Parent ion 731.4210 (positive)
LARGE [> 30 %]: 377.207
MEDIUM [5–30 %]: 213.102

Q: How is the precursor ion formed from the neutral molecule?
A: [2M+Na]+
Q: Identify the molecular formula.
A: C19H26N6O
Q: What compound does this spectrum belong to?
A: N-[2-methyl-1-(3-methylpyridin-2-yl)propyl]-4-(pyrimidin-2-yl)piperazine-1-carboxamide
Q: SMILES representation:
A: C(C)(C)C(NC(=O)N1CCN(c2ncccn2)CC1)c1ncccc1C
Q: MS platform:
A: Bruker timsTOF Pro 2
Q: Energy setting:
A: 60 eV
Q: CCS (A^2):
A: 274.7
